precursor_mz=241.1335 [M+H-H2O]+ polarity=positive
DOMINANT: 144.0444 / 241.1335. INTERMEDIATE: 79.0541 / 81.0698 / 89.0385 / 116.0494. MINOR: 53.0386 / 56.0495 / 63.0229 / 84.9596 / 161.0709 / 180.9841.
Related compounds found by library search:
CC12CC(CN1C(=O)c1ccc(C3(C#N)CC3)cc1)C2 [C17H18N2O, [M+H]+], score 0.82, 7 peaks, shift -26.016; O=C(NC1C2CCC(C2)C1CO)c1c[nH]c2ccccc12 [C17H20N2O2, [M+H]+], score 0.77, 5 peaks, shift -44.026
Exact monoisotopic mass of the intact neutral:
258.1368
Composition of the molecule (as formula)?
C15H18N2O2
What's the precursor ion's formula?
C15H17N2O+
Annotate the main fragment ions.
144.0444 C9H6NO+; 89.0385 C7H5+; 81.0698 C6H9+
Anyone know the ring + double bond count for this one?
8
What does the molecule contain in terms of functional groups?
amide, primary amine, benzene ring, furan
Output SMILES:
NCC1CCCC1NC(=O)c1cc2ccccc2o1
Which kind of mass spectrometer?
Orbitrap ID-X, MSn scans merged into one pseudo-MS2
Which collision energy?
NCE 20/40/60 merged
